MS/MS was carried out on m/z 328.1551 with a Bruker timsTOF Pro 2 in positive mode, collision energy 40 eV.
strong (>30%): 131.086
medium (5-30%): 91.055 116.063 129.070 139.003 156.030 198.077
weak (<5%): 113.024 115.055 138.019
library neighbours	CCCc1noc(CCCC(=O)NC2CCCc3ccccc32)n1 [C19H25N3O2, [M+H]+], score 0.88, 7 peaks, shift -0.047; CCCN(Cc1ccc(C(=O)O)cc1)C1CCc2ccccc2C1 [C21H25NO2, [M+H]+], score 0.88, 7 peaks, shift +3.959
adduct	[M+H]+
neutral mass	327.1471
formula	C19H21NO4
diagnostic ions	91.055 = benzyl/tropylium
groups	carboxylic acid, amide, benzene ring, furan
name	5-[propyl(1,2,3,4-tetrahydronaphthalen-2-yl)carbamoyl]furan-3-carboxylic acid
smiles	CCCN(C(=O)c1cc(C(=O)O)co1)C1CCc2ccccc2C1
